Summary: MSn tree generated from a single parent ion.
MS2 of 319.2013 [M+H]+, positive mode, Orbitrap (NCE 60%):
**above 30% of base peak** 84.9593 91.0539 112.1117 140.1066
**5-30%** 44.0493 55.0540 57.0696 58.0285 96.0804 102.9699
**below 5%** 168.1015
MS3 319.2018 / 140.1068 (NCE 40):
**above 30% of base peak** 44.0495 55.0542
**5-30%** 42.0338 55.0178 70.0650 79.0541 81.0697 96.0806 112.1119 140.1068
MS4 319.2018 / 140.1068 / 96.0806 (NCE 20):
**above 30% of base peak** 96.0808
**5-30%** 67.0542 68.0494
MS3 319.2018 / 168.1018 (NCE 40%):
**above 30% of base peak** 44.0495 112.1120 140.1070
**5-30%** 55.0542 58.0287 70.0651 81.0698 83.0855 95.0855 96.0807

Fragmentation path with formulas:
C18H27N2O3+, minus C10H13NO2 gives C8H14NO+, minus C2H4O gives C6H10N+
C18H27N2O3+, minus C9H13NO gives C9H14NO2+
- Top-ranked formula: C18H26N2O3
- Write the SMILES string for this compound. CCOc1ccccc1CNC(=O)CN1CCCCCCC1=O
